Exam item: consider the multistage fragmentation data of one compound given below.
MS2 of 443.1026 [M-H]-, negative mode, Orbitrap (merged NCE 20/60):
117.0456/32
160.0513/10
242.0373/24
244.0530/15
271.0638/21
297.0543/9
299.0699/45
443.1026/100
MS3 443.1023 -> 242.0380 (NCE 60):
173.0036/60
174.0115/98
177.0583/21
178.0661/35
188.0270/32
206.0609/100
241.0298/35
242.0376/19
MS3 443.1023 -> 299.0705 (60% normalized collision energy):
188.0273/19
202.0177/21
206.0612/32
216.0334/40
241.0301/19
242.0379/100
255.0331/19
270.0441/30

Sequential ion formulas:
C23H16ClN6O2- -(C8H4N2O)-> C15H12ClN4O-
Question: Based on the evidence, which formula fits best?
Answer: C23H17ClN6O2
Question: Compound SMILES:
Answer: O=C(c1ccc2nc[nH]c2c1)N1CCc2c(nc3cc(-c4ccccc4Cl)[nH]n3c2=O)C1
